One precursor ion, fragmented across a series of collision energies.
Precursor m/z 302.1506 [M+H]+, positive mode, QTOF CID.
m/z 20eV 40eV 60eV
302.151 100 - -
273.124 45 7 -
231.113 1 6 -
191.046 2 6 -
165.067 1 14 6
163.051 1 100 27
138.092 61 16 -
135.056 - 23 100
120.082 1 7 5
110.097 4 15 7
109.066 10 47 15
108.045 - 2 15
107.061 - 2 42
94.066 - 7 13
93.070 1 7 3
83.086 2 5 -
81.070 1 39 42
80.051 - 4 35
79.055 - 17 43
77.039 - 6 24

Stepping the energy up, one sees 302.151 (C16H20N3O3+) lose its lead to 135.056 (C7H7N2O+).
Which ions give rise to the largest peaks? 273.124 C15H17N2O3+; 165.067 C8H9N2O2+; 163.051 C8H7N2O2+; 138.092 C8H12NO+; 135.056 C7H7N2O+; 110.097 C7H12N+; 109.066 C7H9O+; 108.045 C6H6NO+
Elemental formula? C16H19N3O3
In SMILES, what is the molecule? O=C1COc2cc(NC(=O)C3CC34CCNCC4)ccc2N1
